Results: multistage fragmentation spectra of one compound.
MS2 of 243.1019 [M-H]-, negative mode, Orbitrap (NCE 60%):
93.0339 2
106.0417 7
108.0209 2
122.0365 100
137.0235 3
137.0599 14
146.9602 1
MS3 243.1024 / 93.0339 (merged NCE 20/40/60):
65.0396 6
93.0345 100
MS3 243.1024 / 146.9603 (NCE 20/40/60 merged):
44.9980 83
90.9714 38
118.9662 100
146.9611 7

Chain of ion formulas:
C15H15O3-, minus C9H10O2 gives C6H5O-
{"formula": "C15H16O3", "class": "Phenylpropanoids and polyketides > Stilbenes", "np_class": "Shikimates and Phenylpropanoids / Stilbenoids / Monomeric stilbenes", "name": "Batatasin IV", "smiles": "COc1cc(O)cc(CCc2ccccc2O)c1"}
